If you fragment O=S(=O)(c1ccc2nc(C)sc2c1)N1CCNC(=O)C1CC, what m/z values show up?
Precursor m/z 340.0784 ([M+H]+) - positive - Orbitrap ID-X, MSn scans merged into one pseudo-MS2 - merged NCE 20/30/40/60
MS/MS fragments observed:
                   m/z  RelativeIntensity [%]                    ion
--------------------------------------------------------------------
               58.0650                     22                 C3H8N+
               63.0228                     11
               70.0650                     14                 C4H8N+
               82.9949                      5
              100.0991                      5               C5H12N2+
              106.9948                     12
              111.0913                      4               C6H11N2+
              126.9669                      7
              148.0214                     56                C8H6NS+
              149.0292                    100                C8H7NS+
              164.0164                      8
              166.0321                     14
              167.9936                      7               C7H6NS2+
              176.0277                     39
              181.0192                     12
              195.9884                     22              C8H6NOS2+
              211.9834                     30             C8H6NO2S2+
              255.0254                     22          C10H11N2O2S2+
              312.0834                     71          C13H18N3O2S2+
              340.0781                     31          C14H18N3O3S2+
